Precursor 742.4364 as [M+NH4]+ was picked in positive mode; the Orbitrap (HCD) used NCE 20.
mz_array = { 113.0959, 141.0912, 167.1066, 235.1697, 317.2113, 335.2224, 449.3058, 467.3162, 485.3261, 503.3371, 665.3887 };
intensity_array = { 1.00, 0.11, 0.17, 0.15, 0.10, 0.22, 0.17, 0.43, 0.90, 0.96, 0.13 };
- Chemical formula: C38H60O13
- Fragment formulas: 503.3371 C30H47O6+, 485.3261 C30H45O5+, 467.3162 C30H43O4+, 449.3058 C30H41O3+, 335.2224 C20H31O4+, 235.1697 C15H23O2+, 167.1066 C10H15O2+, 113.0959 C7H13O+
- Based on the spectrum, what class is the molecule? Steroids and steroid derivatives / Steroidal glycosides
- Assigned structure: CC(=O)OC(C)(C)CCC(=O)C(C)(O)C1C(O)CC2(C)C3CC=C4C(CC(O)C(OC5OC(CO)C(O)C(O)C5O)C4(C)C)C3(C)C(=O)CC12C
